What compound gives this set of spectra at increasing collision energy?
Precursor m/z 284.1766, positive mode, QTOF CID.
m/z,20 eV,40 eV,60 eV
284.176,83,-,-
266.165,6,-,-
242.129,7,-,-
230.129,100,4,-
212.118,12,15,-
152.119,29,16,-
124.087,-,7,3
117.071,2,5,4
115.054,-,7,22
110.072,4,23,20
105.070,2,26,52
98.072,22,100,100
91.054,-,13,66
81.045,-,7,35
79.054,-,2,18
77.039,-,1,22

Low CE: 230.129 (C13H16N3O+) most intense. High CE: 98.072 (C4H8N3+) most intense.
Adduct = [M+H]+
Fragments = 230.129 C13H16N3O+; 212.118 C13H14N3+; 152.119 C8H14N3+; 115.054 C9H7+; 110.072 C5H8N3+; 105.070 C8H9+; 98.072 C4H8N3+; 91.054 C7H7+
Formula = C17H21N3O
Smiles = Cc1cnn(CC2CC2)c1NC(=O)CCc1ccccc1
